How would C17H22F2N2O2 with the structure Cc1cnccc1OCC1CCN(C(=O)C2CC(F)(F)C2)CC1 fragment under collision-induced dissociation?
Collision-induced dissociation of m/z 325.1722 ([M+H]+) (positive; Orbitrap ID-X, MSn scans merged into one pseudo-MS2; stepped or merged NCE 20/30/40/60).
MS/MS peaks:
41.0386 | 5 = C3H5+; 44.0494 | 3 = C2H6N+; 51.0229 | 4 = C4H3+; 69.0697 | 4 = C5H9+; 70.0650 | 4 = C4H8N+; 71.0290 | 13 = C4H4F+; 91.0352 | 15 = C4H5F2+; 98.0962 | 100 = C6H12N+; 110.0598 | 23 = C6H8NO+; 119.0301 | 11 = C5H5F2O+; 216.1195 | 86 = C11H16F2NO+; 325.1725 | 12 = C17H23F2N2O2+
